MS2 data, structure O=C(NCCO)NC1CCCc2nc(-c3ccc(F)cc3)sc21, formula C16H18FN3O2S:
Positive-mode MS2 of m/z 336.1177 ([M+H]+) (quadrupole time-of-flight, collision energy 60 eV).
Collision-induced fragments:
77.039(107)
98.006(123) <C4H4NS+>
102.034(62)
111.027(196)
122.041(477)
139.002(296)
193.037(132)
218.045(97) <C12H9FNS+>
219.038(59) <C11H8FN2S+>
232.060(1000) <C13H11FNS+>
247.034(419) <C12H8FN2OS+>
275.065(206) <C14H12FN2OS+>
CCS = 180.4
